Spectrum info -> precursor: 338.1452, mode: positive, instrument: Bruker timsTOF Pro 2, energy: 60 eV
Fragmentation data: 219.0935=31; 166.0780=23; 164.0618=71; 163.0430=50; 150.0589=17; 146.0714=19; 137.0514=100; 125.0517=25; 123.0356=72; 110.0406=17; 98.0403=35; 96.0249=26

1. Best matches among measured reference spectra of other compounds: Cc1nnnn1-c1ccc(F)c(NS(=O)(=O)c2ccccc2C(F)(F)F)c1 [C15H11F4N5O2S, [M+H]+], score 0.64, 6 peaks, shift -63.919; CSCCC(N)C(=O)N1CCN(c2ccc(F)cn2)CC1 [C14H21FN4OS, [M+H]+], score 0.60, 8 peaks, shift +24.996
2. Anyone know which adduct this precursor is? [M+H]+
3. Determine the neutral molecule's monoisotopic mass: 337.1373
4. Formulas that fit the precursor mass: C15H20FN5OS (+2.0 ppm), C9H22F3N5O3S (-4.8 ppm), C15H15N9O (-6.0 ppm), C9H20ClF4N7 (-7.6 ppm); 47 CHNOPSFCl formulas within 10 ppm
5. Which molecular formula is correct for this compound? C15H20FN5OS
6. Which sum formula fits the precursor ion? C15H21FN5OS+
7. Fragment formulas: 163.0430 C7H4FN4+, 110.0406 C6H5FN+
8. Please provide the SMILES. CC(C)C(SCC)C(=O)Nc1cc(-n2nnnc2C)ccc1F
9. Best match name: 2-(ethylsulfanyl)-N-[2-fluoro-5-(5-methyl-1H-1,2,3,4-tetrazol-1-yl)phenyl]-3-methylbutanamide
